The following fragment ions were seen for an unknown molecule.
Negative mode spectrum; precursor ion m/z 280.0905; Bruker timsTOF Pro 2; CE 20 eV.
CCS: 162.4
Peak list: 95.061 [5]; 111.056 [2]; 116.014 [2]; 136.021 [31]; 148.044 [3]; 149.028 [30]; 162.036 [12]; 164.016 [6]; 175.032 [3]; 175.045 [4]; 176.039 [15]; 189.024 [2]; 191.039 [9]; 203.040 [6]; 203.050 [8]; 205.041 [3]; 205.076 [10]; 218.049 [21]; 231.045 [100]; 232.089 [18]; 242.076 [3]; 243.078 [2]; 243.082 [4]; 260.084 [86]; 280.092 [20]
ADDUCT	[M-H]-
NEUTRAL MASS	281.0976
PRECURSOR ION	C13H12F2N3O2-
FRAGMENTS	260.084 C13H11FN3O2-, 231.045 C11H6FN3O2-, 136.021 C7H3FNO-
NEUTRAL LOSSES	FH (hydrogen fluoride) to 260.084
FORMULA	C13H13F2N3O2
RDBE	8
GROUPS	amide, benzene ring, pyrazole, aryl fluoride
SMILES	CCn1cc(OCC(=O)Nc2ccc(F)cc2F)cn1
